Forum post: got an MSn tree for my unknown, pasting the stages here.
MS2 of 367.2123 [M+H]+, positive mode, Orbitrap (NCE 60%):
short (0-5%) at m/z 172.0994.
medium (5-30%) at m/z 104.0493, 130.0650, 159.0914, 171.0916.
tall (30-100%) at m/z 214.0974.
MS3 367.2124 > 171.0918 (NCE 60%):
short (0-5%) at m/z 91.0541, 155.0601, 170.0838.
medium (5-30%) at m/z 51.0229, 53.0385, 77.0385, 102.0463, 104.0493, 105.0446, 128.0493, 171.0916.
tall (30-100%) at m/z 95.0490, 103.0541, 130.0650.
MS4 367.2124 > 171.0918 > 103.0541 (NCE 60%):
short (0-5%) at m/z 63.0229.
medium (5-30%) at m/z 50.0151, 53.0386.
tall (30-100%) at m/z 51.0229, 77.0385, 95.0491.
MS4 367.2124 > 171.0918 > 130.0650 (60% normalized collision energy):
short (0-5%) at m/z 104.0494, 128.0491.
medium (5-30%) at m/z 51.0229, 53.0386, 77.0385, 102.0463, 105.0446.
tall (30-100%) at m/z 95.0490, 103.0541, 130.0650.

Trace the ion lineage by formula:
C21H27N4O2+ -(C10H16N2O2)-> C11H11N2+ -(C3H4N2)-> C8H7+
C21H27N4O2+ -(C10H16N2O2)-> C11H11N2+ -(C2H3N)-> C9H8N+
- Formula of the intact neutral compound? C21H26N4O2
- Structural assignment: COC1C2CC3CN(C(=O)NCc4cnc(C)n4-c4ccccc4)C1C3C2
